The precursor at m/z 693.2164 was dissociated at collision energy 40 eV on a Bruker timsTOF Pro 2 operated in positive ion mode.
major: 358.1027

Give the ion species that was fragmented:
[2M+Na]+
What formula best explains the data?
C18H16F3NO2
